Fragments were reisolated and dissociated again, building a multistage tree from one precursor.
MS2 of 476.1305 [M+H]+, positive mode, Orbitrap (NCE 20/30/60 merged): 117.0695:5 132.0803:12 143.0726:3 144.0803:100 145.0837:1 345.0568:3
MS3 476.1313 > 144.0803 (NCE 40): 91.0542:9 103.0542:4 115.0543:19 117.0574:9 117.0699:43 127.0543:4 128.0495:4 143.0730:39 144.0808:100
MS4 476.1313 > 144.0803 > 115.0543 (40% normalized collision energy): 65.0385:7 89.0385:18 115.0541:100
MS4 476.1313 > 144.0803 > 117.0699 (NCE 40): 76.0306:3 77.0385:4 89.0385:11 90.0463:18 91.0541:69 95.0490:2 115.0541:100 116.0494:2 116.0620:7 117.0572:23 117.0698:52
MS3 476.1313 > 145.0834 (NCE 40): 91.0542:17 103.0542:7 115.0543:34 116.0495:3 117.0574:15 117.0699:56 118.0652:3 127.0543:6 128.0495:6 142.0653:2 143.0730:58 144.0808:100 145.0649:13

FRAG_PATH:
C22H26N3O5S2+ -(C12H16N2O5S2)-> C10H10N+ -(CH3N)-> C9H7+
C22H26N3O5S2+ -(C12H16N2O5S2)-> C10H10N+ -(CHN)-> C9H9+
Neutral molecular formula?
C22H25N3O5S2
What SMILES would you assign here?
CC(=O)Nc1ccc(S(=O)(=O)C2CS(=O)(=O)CC2NCCc2c[nH]c3ccccc23)cc1
